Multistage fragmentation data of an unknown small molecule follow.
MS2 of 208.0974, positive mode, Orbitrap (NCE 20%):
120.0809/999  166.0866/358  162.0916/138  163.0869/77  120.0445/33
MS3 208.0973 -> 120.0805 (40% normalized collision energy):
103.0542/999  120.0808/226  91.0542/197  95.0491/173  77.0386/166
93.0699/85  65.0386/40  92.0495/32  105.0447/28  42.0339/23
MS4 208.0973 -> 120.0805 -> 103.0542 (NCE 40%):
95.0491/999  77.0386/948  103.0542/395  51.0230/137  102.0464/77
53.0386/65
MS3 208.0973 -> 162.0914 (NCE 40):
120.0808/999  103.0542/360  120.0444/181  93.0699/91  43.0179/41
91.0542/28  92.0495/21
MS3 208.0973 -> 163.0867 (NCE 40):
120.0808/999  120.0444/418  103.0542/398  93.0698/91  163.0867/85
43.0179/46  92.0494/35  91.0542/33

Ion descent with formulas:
C11H14NO3+ -(C3H4O3)-> C8H10N+ -(H3N)-> C8H7+
C11H14NO3+ -(CH2O2)-> C10H12NO+
- PRECURSOR_TYPE: [M+H]+
- Neutral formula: C11H13NO3
- Classify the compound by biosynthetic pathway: Amino acids and Peptides; Small peptides; Dipeptides
- Give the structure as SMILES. CC(=O)NC(Cc1ccccc1)C(=O)O
- What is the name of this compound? N-Acetyl-L-phenylalanine
- Taxonomic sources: Caenorhabditis elegans
